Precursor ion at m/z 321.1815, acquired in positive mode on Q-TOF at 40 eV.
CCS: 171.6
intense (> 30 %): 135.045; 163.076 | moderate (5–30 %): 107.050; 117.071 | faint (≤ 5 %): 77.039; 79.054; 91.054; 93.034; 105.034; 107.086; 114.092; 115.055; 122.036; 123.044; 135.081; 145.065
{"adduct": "[M+H]+", "candidate_formulas": "C14H25FN2O5 (-1.6 ppm), C17H24N2O4 (+1.9 ppm), C15H29FN2S2 (-4.4 ppm); 26 CHNOPSFCl formulas within 10 ppm", "formula": "C17H24N2O4", "fragments": "163.076 C10H11O2+; 135.045 C8H7O2+; 107.050 C7H7O+", "smiles": "O1CCCOc2c(CN3CCCC3(COC)C(N)=O)cccc21", "name": "1-[(3,4-dihydro-2H-1,5-benzodioxepin-6-yl)methyl]-2-(methoxymethyl)pyrrolidine-2-carboxamide"}
